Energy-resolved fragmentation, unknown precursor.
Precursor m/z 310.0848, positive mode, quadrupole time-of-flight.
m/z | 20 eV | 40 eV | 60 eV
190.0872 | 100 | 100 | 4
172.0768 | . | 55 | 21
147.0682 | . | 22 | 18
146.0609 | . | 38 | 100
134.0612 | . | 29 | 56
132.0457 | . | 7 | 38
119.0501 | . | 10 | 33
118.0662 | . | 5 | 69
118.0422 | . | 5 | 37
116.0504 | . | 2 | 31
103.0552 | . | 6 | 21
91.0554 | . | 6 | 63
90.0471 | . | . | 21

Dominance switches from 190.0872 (C11H12NO2+) to 146.0609 (C9H8NO+) across the collision energy range.
- In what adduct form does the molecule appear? [M+H]+
- Composition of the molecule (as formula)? C15H16ClNO4
- Annotated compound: 2-chloroprop-2-en-1-yl 2-hydroxy-2-methyl-3-(1-oxo-2,3-dihydro-1H-isoindol-2-yl)propanoate
- Which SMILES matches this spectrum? C=C(Cl)COC(=O)C(C)(O)CN1Cc2ccccc2C1=O
